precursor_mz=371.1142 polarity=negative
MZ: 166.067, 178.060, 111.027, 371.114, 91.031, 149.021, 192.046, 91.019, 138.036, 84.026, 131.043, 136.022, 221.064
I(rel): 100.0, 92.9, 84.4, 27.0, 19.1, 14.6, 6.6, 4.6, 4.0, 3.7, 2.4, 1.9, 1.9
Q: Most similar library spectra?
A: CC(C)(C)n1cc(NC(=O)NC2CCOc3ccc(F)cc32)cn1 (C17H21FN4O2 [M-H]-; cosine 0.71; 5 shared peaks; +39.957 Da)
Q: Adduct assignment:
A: [M-H]-
Q: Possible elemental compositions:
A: C16H16F4N4O2 (+1.4 ppm), C13H17F5N4O3 (-1.6 ppm), C12H21N8O2PS (-8.3 ppm), C15H24ClF3N2OS (-9.5 ppm); 117 CHNOPSFCl formulas within 10 ppm
Q: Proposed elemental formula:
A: C16H16F4N4O2
Q: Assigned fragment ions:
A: 192.046 C10H7FNO2-, 178.060 C6H7F3N3-, 166.067 C9H9FNO-, 91.031 C5H3N2-, 91.019 C6H3O-
Q: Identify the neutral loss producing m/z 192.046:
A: C6H8F3N3
Q: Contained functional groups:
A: urea, benzene ring, pyrazole, trifluoromethyl, aryl fluoride
Q: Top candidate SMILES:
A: CCn1ncc(NC(=O)NC2CCOc3c(F)cccc32)c1C(F)(F)F
Q: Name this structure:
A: 3-[1-ethyl-5-(trifluoromethyl)-1H-pyrazol-4-yl]-1-[(4S)-8-fluoro-3,4-dihydro-2H-1-benzopyran-4-yl]urea
Q: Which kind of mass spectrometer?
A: Bruker timsTOF Pro 2
Q: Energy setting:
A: stepped 20/40/60 eV
Q: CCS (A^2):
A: 184.2
